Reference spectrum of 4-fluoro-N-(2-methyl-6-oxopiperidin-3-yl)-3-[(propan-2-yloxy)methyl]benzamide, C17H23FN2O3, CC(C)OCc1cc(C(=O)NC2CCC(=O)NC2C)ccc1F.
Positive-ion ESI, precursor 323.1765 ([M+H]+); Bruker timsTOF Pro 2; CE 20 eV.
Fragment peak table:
110.060	3
111.092	4
112.076	3
113.060	2
137.040	57
152.052	8
153.035	12
195.082	94
245.110	2
246.094	6
263.120	100
264.103	5
281.130	24
306.150	20
323.177	41
